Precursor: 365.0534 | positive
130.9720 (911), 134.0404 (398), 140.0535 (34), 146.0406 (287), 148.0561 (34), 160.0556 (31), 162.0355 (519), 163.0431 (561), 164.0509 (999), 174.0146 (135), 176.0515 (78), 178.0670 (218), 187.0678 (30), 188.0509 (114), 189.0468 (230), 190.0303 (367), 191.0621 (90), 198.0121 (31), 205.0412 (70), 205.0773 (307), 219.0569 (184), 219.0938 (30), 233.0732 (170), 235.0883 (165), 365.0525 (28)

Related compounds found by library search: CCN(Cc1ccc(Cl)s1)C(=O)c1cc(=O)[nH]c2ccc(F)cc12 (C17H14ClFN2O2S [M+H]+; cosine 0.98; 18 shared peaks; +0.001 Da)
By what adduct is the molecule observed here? [M+H]+
Monoisotopic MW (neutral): 364.0449
Formula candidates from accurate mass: C7H14F5N2O7P (+0.7 ppm), C10H14F2O12 (+2.2 ppm), C17H14ClFN2O2S (+3.5 ppm), C15H16ClF2O4P (+5.1 ppm), C9H13Cl2F3N6O2 (+8.8 ppm); 160 CHNOPSFCl formulas within 10 ppm
Formula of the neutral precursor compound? C17H14ClFN2O2S
Give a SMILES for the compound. O=C(c1cc(=O)[nH]c2cc(F)ccc12)N(CC)Cc1ccc(Cl)s1
Instrument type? Bruker timsTOF Pro 2
Collision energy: 40 eV
Collision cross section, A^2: 181.0
